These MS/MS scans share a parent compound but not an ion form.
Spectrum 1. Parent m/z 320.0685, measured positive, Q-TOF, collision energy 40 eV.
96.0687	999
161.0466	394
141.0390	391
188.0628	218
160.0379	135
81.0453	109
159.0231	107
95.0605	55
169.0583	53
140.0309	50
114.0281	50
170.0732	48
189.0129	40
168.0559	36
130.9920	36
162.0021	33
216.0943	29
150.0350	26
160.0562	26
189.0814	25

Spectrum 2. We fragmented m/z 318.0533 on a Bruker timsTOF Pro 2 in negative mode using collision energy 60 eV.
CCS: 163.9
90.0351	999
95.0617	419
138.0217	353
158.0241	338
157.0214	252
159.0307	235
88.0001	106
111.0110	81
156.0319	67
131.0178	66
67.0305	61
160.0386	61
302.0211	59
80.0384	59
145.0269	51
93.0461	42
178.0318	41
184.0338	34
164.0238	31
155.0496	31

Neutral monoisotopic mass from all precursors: 319.0612 from 320.0685 as [M+H]+, 319.0606 from 318.0533 as [M-H]-.
What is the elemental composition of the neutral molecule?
C12H12F3N3O2S
Fragment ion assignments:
from the [M+H]+ precursor, 160.0379 C7H5F3N+, 159.0231 C5H7N2O2S+, 96.0687 C5H8N2+, 95.0605 C5H7N2+, 81.0453 C4H5N2+
Best-matching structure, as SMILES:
CCn1cc(S(=O)(=O)Nc2ccccc2C(F)(F)F)cn1
